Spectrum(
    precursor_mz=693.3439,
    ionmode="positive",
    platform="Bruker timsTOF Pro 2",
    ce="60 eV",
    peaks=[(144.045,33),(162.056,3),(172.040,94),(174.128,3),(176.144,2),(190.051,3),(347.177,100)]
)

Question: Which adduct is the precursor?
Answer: [2M+H]+
Question: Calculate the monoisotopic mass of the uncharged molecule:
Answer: 346.1681
Question: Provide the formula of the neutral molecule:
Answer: C22H22N2O2
Question: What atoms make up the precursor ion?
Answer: C44H45N4O4+
Question: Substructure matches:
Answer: amide, benzene ring, pyridine
Question: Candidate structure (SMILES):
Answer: O=C(c1cc2ccccc2c(=O)[nH]1)N1CCCC(c2ccccc2)CC1
